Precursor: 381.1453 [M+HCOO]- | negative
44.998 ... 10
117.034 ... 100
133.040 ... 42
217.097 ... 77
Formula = C20H20N2O3
Smiles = CC(C)CC(=O)Nc1ccc(NC(=O)c2cc3ccccc3o2)cc1
Instrument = Orbitrap ID-X
Collision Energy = NCE 60%
